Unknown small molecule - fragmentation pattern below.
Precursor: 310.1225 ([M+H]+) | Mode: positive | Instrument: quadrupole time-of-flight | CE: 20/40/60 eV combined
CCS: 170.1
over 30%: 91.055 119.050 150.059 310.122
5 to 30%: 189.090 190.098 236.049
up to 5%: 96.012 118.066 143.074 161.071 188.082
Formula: C14H19N3O3S
Smiles: CCCCS(=O)(=O)NCc1noc(-c2ccccc2C)n1
